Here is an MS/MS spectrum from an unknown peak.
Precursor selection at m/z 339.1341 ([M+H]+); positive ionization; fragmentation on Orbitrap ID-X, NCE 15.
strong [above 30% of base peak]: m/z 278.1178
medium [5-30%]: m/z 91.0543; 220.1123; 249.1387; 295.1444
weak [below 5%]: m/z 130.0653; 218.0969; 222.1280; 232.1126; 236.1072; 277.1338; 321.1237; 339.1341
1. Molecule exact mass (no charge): 338.1267
2. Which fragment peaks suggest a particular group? 130.0653 = indolylmethyl (quinolinium); 91.0543 = benzyl/tropylium
3. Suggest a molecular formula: C19H18N2O4
4. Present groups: carboxylic acid; carbamate; benzene ring; indole
5. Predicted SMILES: O=C(NC(Cc1c[nH]c2ccccc12)C(=O)O)OCc1ccccc1
